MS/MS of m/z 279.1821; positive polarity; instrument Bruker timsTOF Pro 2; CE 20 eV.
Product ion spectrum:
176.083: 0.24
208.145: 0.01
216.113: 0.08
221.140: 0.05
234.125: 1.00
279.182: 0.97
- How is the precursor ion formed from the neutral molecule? [M+H]+
- Which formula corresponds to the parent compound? C14H22N4O2
- Peak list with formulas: 234.125 C12H16N3O2+; 221.140 C11H17N4O+; 216.113 C12H14N3O+; 176.083 C9H10N3O+
- Best-matching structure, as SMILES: CCNC(=O)Nc1ccc(N2CC(C)OC(C)C2)nc1
